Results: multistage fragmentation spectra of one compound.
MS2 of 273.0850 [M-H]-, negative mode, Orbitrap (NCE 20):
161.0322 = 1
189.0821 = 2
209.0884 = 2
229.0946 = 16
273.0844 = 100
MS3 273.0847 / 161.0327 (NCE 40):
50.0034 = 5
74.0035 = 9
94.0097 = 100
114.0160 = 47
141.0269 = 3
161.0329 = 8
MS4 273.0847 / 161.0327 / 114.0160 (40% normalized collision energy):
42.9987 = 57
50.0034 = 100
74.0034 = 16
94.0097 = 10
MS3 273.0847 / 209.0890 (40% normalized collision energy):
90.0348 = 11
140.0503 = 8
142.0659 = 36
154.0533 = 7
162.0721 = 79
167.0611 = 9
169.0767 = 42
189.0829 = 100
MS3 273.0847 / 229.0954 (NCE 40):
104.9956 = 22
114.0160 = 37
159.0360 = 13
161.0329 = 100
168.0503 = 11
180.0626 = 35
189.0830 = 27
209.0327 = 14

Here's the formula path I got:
C12H12F3N2O2-, minus C6H8O2 gives C6H4F3N2-, minus CH2FN gives C5H2F2N-
C12H12F3N2O2-, minus CHFO2 gives C11H11F2N2-
C12H12F3N2O2-, minus CO2 gives C11H12F3N2-
Which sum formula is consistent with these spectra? C12H13F3N2O2
Translate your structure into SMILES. O=C(O)C1CCN(c2ccc(C(F)(F)F)cn2)CC1
